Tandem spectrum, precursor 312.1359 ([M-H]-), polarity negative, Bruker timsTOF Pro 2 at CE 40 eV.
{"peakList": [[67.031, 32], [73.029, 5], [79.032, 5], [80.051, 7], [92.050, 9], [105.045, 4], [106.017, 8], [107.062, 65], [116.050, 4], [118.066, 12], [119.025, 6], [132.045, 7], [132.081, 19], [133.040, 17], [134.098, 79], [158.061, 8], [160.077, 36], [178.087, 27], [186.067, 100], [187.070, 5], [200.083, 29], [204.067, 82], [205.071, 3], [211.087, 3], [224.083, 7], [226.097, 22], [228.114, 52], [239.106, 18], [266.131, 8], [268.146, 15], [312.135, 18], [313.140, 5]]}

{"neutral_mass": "313.1426", "formula": "C17H19N3O3", "fragments": "228.114 C13H14N3O-, 204.067 C11H10NO3-, 186.067 C10H8N3O-, 134.098 C9H12N-, 107.062 C6H7N2-", "groups": "carboxylic acid; amide; benzene ring; pyrazole", "smiles": "CC(Cc1ccc(NC(=O)c2cnn(C3CC3)c2)cc1)C(=O)O"}
